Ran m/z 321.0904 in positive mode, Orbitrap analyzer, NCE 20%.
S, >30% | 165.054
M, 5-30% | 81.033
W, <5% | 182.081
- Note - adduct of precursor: [M+H]+
- Which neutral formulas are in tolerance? C15H16N2O4S (+0.1 ppm), C15H13F5O2 (-1.4 ppm), C10H19F2O7P (-1.6 ppm), C10H17ClN6O2S (+2.8 ppm), C9H19Cl2FN4O3 (+4.1 ppm); 43 CHNOPSFCl formulas within 5 ppm
- Formula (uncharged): C15H16N2O4S
- Which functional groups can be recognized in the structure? amide; methoxy; benzene ring; furan
- Report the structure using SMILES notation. COc1cccc(OC)c1C(=O)NC(=S)NCc1ccco1
